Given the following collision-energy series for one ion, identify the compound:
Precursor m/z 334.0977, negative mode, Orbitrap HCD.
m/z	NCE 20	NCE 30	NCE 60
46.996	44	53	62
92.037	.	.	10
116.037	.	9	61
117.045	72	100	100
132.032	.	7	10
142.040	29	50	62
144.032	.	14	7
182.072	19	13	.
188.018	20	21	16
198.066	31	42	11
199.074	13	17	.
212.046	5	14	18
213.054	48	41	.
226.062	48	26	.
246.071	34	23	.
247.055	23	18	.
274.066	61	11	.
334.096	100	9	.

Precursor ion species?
[M-H]-
What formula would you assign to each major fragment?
46.996 CH3S-
What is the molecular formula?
C14H17N5O3S
Top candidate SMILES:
COC(=O)C(CCSC)NC(=O)c1ccc(-n2cnnn2)cc1
